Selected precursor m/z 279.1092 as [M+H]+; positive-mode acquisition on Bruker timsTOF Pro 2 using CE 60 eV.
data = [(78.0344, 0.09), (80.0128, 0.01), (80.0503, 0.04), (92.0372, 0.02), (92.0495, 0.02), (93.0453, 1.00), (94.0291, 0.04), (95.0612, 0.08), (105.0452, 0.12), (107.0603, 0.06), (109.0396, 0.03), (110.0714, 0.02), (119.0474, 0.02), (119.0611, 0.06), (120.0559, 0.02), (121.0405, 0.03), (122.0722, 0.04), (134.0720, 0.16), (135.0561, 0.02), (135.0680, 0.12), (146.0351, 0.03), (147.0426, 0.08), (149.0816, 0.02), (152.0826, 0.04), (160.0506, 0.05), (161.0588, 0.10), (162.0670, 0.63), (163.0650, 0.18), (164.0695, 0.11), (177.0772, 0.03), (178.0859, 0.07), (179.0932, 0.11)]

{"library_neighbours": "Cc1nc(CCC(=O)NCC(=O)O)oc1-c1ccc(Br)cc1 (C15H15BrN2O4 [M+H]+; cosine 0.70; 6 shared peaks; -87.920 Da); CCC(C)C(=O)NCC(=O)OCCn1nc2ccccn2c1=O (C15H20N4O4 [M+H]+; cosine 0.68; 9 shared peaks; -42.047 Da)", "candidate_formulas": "C12H14N4O4 (+1.5 ppm), C7H17F3N4O2S (-1.8 ppm), C7H15ClN8O2 (+4.6 ppm), C11H19ClN2O4 (-5.1 ppm), C11H18O8 (+6.3 ppm); 23 CHNOPSFCl formulas within 10 ppm", "formula": "C12H14N4O4", "fragments": "179.0932 C8H11N4O+; 162.0670 C8H8N3O+; 160.0506 C8H6N3O+; 135.0680 C6H7N4+; 134.0720 C7H8N3+; 122.0722 C6H8N3+", "rdbe": "8", "smiles": "c12nc(NC(=O)CCC(=O)O)ccc1n(C)c(=O)n2C", "name": "3-({1,3-dimethyl-2-oxo-1H,2H,3H-imidazo[4,5-b]pyridin-5-yl}carbamoyl)propanoic acid"}
